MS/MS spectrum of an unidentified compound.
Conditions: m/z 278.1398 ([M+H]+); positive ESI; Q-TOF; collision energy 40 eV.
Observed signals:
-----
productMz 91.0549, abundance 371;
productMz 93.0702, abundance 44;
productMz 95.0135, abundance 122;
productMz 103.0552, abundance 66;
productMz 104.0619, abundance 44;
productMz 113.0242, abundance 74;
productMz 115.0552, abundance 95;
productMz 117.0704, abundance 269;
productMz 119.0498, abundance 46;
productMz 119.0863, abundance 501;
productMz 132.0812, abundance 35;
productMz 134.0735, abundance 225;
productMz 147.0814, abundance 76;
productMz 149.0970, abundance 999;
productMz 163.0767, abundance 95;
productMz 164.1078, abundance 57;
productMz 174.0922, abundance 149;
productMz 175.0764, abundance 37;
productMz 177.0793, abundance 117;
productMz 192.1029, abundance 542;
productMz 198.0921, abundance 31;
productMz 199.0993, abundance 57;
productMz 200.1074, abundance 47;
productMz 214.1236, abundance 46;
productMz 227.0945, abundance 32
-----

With [M+H]+ as the ion type, we get M = 278.1398 - 1.0073 = 277.1325.
Searched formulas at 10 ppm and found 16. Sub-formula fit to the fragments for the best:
C15H19NO4 +4.0 ppm, 96%
C9H20N5O3P +7.7 ppm, 87%
C8H16FN7O3 +9.6 ppm, 94%
Tied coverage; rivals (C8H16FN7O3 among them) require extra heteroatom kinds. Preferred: C15H19NO4, +4.0 ppm, RDBE 7.
Assigned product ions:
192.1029 C11H14NO2+, loss of C4H6O2
177.0793 C10H11NO2+, loss of C5H9O2
174.0922 C11H12NO+, loss of C4H8O3
149.0970 C10H13O+, loss of C5H7NO3
134.0735 C9H10O+, loss of C6H10NO3
119.0863 C9H11+, loss of C6H9NO4
117.0704 C9H9+, loss of C6H11NO4
95.0135 C5H3O2+, loss of C10H17NO2
91.0549 C7H7+, loss of C8H13NO4; benzyl/tropylium
Structural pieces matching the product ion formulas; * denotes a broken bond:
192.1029 *C(=O)NCCc1ccc(C)c(OC)c1
149.0970 *CCc1ccc(C)c(OC)c1
134.0735 *Cc1ccc(C)c(OC)c1
119.0863 *CCc1ccc(C)c(*)c1
Matched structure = 1-{[2-(3-methoxy-4-methylphenyl)ethyl]carbamoyl}cyclopropane-1-carboxylic acid, C15H19NO4, C1CC1(C(=O)O)C(=O)NCCc1ccc(C)c(OC)c1
